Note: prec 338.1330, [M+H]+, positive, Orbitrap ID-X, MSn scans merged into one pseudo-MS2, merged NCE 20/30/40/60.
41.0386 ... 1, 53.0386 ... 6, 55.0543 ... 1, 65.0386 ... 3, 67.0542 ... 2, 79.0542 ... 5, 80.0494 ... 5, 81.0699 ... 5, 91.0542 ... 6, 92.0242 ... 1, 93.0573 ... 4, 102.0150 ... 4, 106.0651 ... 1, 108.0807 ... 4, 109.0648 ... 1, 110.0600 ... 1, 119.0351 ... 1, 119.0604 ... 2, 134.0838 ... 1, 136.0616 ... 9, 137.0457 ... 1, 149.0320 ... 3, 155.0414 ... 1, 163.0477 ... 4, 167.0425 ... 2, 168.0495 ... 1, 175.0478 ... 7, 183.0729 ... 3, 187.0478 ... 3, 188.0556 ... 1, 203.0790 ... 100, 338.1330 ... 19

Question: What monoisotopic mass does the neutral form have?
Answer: 337.1263
Question: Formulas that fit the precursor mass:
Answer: C14H14F3N7 (-1.6 ppm), C17H24NO2PS (-2.4 ppm), C11H23F4N3S2 (-3.6 ppm); 30 CHNOPSFCl formulas within 5 ppm
Question: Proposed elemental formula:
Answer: C14H14F3N7
Question: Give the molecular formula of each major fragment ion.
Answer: 203.0790 C9H10F3N2+, 183.0729 C9H9F2N2+, 175.0478 C7H6F3N2+, 163.0477 C6H6F3N2+, 149.0320 C5H4F3N2+, 136.0616 C5H6N5+, 53.0386 C4H5+
Question: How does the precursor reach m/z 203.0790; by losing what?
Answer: C5H5N5
Question: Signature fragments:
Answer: 136.0616 = protonated adenine
Question: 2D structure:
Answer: FC(F)(F)c1nc(CNc2ncnc3nc[nH]c23)c2n1CCCC2
